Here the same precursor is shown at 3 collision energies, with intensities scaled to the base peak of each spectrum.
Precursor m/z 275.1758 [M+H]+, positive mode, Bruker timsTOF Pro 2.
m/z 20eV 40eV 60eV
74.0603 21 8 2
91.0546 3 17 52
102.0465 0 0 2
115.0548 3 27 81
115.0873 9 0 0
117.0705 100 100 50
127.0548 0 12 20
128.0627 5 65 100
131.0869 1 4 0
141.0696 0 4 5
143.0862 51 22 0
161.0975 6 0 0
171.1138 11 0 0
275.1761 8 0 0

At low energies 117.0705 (C9H9+) dominates the spectrum; 128.0627 (C10H8+) does so at high energies.
Fragmentation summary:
171.1138 C8H15N2O2+; 143.0862 C11H11+; 128.0627 C10H8+; 127.0548 C10H7+; 117.0705 C9H9+; 115.0548 C9H7+; 91.0546 C7H7+; 74.0603 C3H8NO+
Molecular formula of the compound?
C16H22N2O2
Name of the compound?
3-(but-3-en-2-yl)-1-(2-phenyloxan-4-yl)urea
Top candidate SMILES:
c1ccccc1C1CC(NC(=O)NC(C)C=C)CCO1
